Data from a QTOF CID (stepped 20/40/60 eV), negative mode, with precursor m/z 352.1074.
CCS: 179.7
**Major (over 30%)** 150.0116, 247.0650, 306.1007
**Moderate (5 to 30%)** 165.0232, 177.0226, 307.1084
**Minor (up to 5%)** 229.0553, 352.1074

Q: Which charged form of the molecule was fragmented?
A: [M+HCOO]-
Q: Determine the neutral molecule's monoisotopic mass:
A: 307.1088
Q: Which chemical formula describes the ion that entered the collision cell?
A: C16H19ClN3O4-
Q: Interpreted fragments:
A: 307.1084 C15H18ClN3O2-, 306.1007 C15H17ClN3O2-, 247.0650 C13H12ClN2O-, 177.0226 C9H6ClN2-, 165.0232 C8H6ClN2-, 150.0116 C8H5ClN-
Q: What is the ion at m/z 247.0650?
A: C13H12ClN2O-
Q: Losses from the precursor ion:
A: CH2O2 (formic acid from the adduct) to 306.1007
Q: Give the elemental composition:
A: C15H18ClN3O2
Q: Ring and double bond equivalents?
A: 8
Q: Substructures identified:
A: amide, alcohol, tertiary amine, nitrile, benzene ring, piperidine, aryl chloride
Q: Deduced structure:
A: N#Cc1cc(Cl)ccc1CN1CCCC(O)(CC(N)=O)C1
Q: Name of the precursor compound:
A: 2-{1-[(4-chloro-2-cyanophenyl)methyl]-3-hydroxypiperidin-3-yl}acetamide
